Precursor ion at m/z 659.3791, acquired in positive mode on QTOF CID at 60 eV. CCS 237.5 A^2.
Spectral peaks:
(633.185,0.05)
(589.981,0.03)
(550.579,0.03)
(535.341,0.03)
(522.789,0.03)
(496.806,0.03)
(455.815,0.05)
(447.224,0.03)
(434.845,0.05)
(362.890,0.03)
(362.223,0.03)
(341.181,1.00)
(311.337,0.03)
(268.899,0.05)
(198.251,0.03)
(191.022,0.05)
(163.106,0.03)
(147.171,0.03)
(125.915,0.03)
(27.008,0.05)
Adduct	[2M+Na]+
Formula	C18H26N2O3
Smiles	CC(c1ccccc1)N(C)C(=O)CN(C)C(=O)C1CCCOC1
